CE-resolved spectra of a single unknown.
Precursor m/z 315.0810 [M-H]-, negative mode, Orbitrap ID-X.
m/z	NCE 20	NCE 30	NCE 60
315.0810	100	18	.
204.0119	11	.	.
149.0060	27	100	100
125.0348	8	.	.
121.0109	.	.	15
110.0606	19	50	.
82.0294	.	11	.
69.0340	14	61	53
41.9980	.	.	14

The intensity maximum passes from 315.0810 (C16H15N2O3S-) at low energy to 149.0060 (C8H5OS-) at high energy.
Question: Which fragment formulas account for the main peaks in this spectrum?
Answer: 204.0119 C10H6NO2S-; 149.0060 C8H5OS-; 110.0606 C6H8NO-; 82.0294 C4H4NO-; 69.0340 C4H5O-; 41.9980 CNO-
Question: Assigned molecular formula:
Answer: C16H16N2O3S
Question: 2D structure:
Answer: Cc1noc(C)c1CC(=O)NCc1cc(-c2ccco2)cs1
